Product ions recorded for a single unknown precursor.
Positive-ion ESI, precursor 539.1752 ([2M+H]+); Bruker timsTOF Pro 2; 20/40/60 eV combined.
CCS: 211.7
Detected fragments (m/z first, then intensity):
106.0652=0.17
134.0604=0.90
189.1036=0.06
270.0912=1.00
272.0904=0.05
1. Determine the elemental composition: C11H15N3O3S
2. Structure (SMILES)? NC(=O)c1ccc(CN(C2CC2)S(N)(=O)=O)cc1
